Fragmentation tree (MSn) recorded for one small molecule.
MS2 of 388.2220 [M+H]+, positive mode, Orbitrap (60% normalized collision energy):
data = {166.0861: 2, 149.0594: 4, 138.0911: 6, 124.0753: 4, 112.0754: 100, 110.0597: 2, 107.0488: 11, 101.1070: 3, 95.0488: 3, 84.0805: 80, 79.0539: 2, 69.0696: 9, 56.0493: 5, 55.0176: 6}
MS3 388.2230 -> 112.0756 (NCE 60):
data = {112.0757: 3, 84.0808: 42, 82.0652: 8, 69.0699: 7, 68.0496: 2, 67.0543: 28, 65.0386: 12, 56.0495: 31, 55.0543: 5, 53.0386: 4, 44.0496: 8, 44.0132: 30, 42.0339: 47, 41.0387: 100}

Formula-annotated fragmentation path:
C21H30N3O4+ -(C15H20N2O3)-> C6H10NO+
- Formula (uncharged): C21H29N3O4
- Inferred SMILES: N1(C(=O)CCOc2ccccc2)CCCC(C(=O)N2CCNC(=O)C2(C)C)C1
